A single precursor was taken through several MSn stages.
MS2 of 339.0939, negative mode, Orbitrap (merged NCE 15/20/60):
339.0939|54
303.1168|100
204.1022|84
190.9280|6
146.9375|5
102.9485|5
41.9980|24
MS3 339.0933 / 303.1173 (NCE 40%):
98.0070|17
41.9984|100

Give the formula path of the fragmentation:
C16H20ClN2O2S-, minus ClH gives C16H19N2O2S-
ADDUCT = [M+Cl]-
FORMULA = C16H20N2O2S
SMILES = CC(O)(CCc1ccccc1)CNC(=O)Nc1cccs1
